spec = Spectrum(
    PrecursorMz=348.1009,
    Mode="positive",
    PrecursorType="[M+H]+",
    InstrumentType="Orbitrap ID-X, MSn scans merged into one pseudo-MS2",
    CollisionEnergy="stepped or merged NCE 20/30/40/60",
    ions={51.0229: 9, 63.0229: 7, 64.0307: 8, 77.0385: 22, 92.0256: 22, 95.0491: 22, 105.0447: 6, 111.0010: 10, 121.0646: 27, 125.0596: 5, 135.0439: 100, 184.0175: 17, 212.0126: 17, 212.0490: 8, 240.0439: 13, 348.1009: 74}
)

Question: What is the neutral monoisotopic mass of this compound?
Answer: 347.0940
Question: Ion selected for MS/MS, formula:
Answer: C16H18N3O4S+
Question: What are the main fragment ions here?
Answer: 240.0439 C9H10N3O3S+; 212.0126 C7H6N3O3S+; 184.0175 C6H6N3O2S+; 135.0439 C8H7O2+; 121.0646 C8H9O+; 95.0491 C6H7O+; 92.0256 C6H4O+; 77.0385 C6H5+
Question: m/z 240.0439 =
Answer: C9H10N3O3S+
Question: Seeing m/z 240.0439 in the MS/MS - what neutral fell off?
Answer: C7H8O
Question: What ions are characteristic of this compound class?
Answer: 135.0439 = methylenedioxybenzyl or methoxybenzoyl, 77.0385 = phenyl
Question: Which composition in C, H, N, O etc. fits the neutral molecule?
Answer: C16H17N3O4S
Question: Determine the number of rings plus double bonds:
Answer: 10
Question: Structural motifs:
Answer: ester, ketone, methoxy, thioether, benzene ring, pyrimidine
Question: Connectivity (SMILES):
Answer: CCOC(=O)c1cnc(SCC(=O)c2ccc(OC)cc2)nc1N
